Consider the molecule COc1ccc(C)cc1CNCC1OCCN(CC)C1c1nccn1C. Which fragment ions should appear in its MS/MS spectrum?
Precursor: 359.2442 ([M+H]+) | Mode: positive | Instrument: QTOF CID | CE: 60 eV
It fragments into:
105.0704 (100, C8H9+), 135.0810 (57, C9H11O+), 114.0920 (18, C6H12NO+), 79.0547 (14, C6H7+), 77.0390 (9, C6H5+), 103.0545 (9, C8H7+), 125.0717 (9, C6H9N2O+), 107.0857 (9, C8H11+), 126.0916 (7, C7H12NO+), 85.0523 (3), 84.0811 (3, C5H10N+), 98.0605 (2, C5H8NO+)
Collision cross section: 187.3
